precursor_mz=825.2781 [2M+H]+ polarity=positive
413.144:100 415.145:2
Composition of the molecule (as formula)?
C18H19F3N4O4
Proposed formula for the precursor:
C36H39F6N8O8+
Instrument:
Bruker timsTOF Pro 2
CE:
20 eV
CCS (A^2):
262.4
